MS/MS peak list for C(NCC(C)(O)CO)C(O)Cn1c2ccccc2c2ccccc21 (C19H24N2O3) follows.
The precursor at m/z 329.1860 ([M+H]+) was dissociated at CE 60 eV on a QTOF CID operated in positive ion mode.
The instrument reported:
# Major (> 30 %)
180.0814 [C13H10N+]
# Moderate (5–30 %)
206.0956 [C15H12N+] / 205.0872 / 204.0812 [C15H10N+] / 167.0733 [C12H9N+] / 153.0696 / 152.0628 / 151.0550 [C12H7+]
# Minor (≤ 5 %)
194.0966 [C14H12N+] / 191.0734 [C14H9N+] / 179.0730 [C13H9N+] / 178.0657 [C13H8N+]
